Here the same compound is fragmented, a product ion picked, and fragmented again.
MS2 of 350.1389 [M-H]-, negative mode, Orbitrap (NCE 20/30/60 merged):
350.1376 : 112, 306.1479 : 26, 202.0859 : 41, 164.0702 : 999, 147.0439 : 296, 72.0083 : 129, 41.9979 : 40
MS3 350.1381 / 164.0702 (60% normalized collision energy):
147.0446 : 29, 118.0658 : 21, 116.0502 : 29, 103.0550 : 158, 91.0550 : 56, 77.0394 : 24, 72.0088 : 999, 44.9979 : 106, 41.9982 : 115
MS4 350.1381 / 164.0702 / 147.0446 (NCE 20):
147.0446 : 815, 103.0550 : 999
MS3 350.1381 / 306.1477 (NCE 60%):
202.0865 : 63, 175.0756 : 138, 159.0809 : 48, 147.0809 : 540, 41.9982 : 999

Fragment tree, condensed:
C21H20NO4-, minus CO2 gives C20H20NO2-
Provide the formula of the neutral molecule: C21H21NO4. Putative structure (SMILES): Cc1cc2occ(CC(=O)NC(Cc3ccccc3)C(=O)O)c2cc1C.
